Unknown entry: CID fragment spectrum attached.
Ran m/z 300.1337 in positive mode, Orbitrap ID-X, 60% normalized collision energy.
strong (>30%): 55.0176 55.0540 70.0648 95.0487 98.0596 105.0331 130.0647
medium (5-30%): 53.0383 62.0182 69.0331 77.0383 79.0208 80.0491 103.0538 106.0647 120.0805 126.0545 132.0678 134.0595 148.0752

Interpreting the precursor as [M+H]+ gives M = 300.1337 - 1.0073, i.e. 299.1264 Da.
Q: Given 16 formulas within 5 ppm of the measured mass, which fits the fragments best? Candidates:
C10H18N7O2P +1.6 ppm, 98%
C16H17N3O3 -1.9 ppm, 98%
C9H14FN9O2 +3.3 ppm, 98%
Tie-break: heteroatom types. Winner C16H17N3O3 (-1.9 ppm, RDBE 10); runner-up C10H18N7O2P needs more element kinds.
Explained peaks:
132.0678 C8H8N2+, loss of C8H10NO3
130.0647 C9H8N+, loss of C7H10N2O3
126.0545 C6H8NO2+, loss of C10H10N2O
98.0596 C5H8NO+, loss of C11H10N2O2
95.0487 C6H7O+, loss of C10H11N3O2
70.0648 C4H8N+, loss of C12H10N2O3
69.0331 C4H5O+, loss of C12H13N3O2
55.0540 C4H7+, loss of C12H11N3O3
55.0176 C3H3O+, loss of C13H15N3O2
The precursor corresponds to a C16H17N3O3 species with structure Cc1noc(-c2ccccc2)c1NC(=O)C1CCNC(=O)C1.
